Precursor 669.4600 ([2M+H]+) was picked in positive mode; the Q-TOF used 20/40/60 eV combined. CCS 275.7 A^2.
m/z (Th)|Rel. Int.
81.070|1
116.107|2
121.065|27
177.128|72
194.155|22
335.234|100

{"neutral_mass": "334.2256", "formula": "C19H30N2O3", "fragments": "335.234 C19H31N2O3+; 194.155 C12H20NO+; 177.128 C12H17O+; 121.065 C8H9O+", "smiles": "C1(NC(=O)NCCc2ccc(OCC(C)C)cc2)CCC(O)CC1"}
